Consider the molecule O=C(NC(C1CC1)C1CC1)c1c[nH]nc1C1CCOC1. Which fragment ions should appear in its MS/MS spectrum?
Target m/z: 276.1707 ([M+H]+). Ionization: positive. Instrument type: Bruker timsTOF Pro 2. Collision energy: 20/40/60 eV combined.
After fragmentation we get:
67.056 5 C5H7+
79.056 4 C6H7+
92.051 4 C6H6N+
93.071 9 C7H9+
95.087 100 C7H11+
109.077 4 C6H9N2+
112.113 8 C7H14N+
119.061 19 C7H7N2+
137.070 6 C7H9N2O+
147.057 4 C8H7N2O+
165.067 34 C8H9N2O2+
276.171 18 C15H22N3O2+
Collision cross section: 166.6
